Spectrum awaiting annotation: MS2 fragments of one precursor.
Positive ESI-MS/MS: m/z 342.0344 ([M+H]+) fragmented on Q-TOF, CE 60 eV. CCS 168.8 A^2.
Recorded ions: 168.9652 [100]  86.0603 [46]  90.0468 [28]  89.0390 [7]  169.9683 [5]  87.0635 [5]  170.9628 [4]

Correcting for [M+H]+, the parent compound comes out at 342.0344 - 1.0073 = 341.0271 Da.
Elemental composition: C14H16BrNO4, +2.5 ppm, RDBE 7.
Diagnostic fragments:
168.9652 C7H6Br+, loss of C7H11NO4
90.0468 C7H6+, loss of C7H11BrNO4
89.0390 C7H5+, loss of C7H12BrNO4
86.0603 C4H8NO+, loss of C10H9BrO3
Substructure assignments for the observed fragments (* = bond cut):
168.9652 *Cc1ccc(Br)cc1
90.0468 *Cc1ccc(*)cc1
89.0390 *Cc1ccc(*)cc1
86.0603 *C1COCCN1*
Correct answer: O=C(O)CC1COCCN1C(=O)Cc1ccc(Br)cc1 with formula C14H16BrNO4
